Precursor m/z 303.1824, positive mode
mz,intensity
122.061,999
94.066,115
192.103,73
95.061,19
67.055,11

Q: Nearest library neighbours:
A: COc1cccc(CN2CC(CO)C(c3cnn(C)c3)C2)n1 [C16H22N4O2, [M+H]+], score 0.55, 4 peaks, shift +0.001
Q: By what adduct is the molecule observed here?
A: [M+H]+
Q: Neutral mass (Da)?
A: 302.1743
Q: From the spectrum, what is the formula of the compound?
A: C16H22N4O2
Q: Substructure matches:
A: amide, imidazole
Q: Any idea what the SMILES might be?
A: Cc1cc(C(=O)NCc2nccn2C)c(C)n1C1CCOC1
Q: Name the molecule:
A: 2,5-dimethyl-N-[(1-methyl-1H-imidazol-2-yl)methyl]-1-(oxolan-3-yl)-1H-pyrrole-3-carboxamide
Q: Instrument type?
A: Bruker timsTOF Pro 2
Q: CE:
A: 60 eV
Q: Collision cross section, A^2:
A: 178.7
